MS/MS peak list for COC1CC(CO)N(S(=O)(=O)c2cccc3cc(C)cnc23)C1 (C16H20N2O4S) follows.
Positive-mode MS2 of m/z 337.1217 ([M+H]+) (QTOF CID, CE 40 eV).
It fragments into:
MZ & rel. int. & label \\
80.0503 & 2 & C5H6N+ \\
82.0654 & 3 & C5H8N+ \\
98.0605 & 2 & C5H8NO+ \\
100.0764 & 4 & C5H10NO+ \\
114.0916 & 2 & C6H12NO+ \\
115.0548 & 21 &  \\
142.0657 & 100 & C10H8N+ \\
144.0805 & 4 & C10H10N+ \\
162.0381 & 3 & C9H8NS+ \\
170.9631 & 3 &  \\
174.0382 & 9 &  \\
190.0330 & 23 & C10H8NOS+ \\
206.0280 & 24 & C10H8NO2S+ \\
224.0380 & 2 &  \\
337.1218 & 2 & C16H21N2O4S+ \\
